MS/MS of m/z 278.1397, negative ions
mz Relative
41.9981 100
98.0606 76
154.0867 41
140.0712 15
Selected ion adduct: [M-H]-. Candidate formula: C15H21NO4. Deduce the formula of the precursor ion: C15H20NO4-. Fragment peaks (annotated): 154.0867 C8H12NO2-; 140.0712 C7H10NO2-; 98.0606 C5H8NO-; 41.9981 CNO-. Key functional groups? carboxylic acid; amide. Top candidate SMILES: O=C(NC1CC=CCC1C(=O)O)C1CCC2CC1CO2. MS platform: Orbitrap ID-X. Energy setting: NCE 60%.
